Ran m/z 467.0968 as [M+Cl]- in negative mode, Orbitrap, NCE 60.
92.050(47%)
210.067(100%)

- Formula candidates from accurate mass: C22H25ClN2O3S (-0.1 ppm), C16H20N10OS2 (+2.5 ppm), C21H22F2N4S2 (+4.6 ppm); 125 CHNOPSFCl formulas within 5 ppm
- MolecularFormula: C22H25ClN2O3S
- What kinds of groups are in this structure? amide, aniline nitrogen, sulfonamide, benzene ring, aryl chloride
- Proposed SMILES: CS(=O)(=O)N(Cc1ccccc1Cl)c1ccc(C(=O)NC2CC3CCC2C3)cc1
